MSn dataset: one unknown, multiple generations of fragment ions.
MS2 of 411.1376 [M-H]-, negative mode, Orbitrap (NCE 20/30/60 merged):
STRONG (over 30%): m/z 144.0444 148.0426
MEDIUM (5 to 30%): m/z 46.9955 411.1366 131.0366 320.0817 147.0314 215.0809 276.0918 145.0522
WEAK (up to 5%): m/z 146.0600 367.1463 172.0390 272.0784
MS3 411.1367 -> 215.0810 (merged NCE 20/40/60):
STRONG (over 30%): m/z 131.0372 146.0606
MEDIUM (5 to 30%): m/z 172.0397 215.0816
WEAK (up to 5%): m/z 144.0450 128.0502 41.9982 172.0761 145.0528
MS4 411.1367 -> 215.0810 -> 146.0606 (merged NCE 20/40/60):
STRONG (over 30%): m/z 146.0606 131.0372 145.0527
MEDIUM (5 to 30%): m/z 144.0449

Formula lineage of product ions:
C22H23N2O4S- -(C10H12O2S)-> C12H11N2O2- -(C3H3NO)-> C9H8NO-
{"formula": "C22H24N2O4S", "smiles": "CSCCC(NC(=O)Cn1ccc2cc(OCc3ccccc3)ccc21)C(=O)O"}
